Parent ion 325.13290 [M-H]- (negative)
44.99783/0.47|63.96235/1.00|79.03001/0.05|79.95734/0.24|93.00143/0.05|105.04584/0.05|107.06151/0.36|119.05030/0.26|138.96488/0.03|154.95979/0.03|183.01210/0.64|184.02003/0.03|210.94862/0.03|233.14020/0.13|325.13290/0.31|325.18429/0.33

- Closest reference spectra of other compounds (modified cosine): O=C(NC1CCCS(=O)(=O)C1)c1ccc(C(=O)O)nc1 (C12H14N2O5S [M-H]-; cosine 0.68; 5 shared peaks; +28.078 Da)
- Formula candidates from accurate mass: C11H20F2N4O5 (0.0 ppm), C16H23ClN2O3 (+1.4 ppm), C14H22N4O3S (-3.3 ppm); 22 CHNOPSFCl formulas within 5 ppm
- Write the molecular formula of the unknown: C14H22N4O3S
- Can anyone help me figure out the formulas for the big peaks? 233.14020 C12H17N4O-; 107.06151 C6H7N2-; 105.04584 C6H5N2-; 79.95734 O3S-; 63.96235 O2S-
- Which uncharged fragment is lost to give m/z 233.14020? C2H4O2S
- Give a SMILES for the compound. CCc1ncncc1C(=O)NC1CCN(S(=O)(=O)CC)CC1
- Instrument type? Orbitrap ID-X, MSn scans merged into one pseudo-MS2
- Collision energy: stepped or merged NCE 20/40/45/60
